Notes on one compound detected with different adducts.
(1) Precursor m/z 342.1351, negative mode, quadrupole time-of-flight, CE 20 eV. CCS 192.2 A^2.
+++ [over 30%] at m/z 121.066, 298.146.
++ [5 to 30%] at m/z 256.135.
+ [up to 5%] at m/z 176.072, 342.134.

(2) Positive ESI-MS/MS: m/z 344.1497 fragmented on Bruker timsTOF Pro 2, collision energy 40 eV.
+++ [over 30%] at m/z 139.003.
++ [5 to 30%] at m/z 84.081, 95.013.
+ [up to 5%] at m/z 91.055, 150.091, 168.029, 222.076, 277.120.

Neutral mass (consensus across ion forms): 343.1424 from 342.1351 as [M-H]-, 343.1424 from 344.1497 as [M+H]+
Which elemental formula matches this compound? C19H21NO5. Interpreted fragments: from the [M+H]+ precursor, 222.076 C11H12NO4+; 168.029 C7H6NO4+; 139.003 C6H3O4+; 95.013 C5H3O2+; 84.081 C5H10N+. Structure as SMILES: Cc1cccc(C)c1OC1CCN(C(=O)c2ccc(C(=O)O)o2)CC1.
